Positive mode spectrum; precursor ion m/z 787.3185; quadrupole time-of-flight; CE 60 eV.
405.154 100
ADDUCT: [2M+Na]+
FORMULA: C20H22N4O4
